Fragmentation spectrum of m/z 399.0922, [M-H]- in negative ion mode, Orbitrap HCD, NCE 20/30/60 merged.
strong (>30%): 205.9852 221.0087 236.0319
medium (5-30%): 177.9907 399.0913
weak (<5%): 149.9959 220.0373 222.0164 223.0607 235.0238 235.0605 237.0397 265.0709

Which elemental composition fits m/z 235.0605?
C12H11O5-
Which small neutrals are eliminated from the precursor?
C6H10O5 (an anhydrohexose) to 237.0397
Formula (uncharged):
C17H20O11
Degree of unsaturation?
8
Predicted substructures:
phenol; alcohol; methoxy; glycoside; benzene ring
Translate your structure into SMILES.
COc1c(OC2OC(CO)C(O)C(O)C2O)c(OC)c2oc(=O)ccc2c1O
Exam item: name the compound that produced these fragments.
5-Hydroxyisofraxidin 7-beta-D-Glucoside
